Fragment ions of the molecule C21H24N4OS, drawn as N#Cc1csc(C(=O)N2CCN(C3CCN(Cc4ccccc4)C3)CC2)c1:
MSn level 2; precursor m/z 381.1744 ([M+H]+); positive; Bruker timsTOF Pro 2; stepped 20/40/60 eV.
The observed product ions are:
# m/z  rel. int.  ion
91.0547  100  C7H7+
120.0813  5  C8H10N+
131.0859  2  C10H11+
135.9855  8  C6H2NOS+
160.1124  11  C11H14N+
205.0437  4  C10H9N2OS+
248.0858  3  C12H14N3OS+
262.0899  6  C12H14N4OS+
353.1439  4  C19H21N4OS+
381.1749  75  C21H25N4OS+
Collision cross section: 204.1
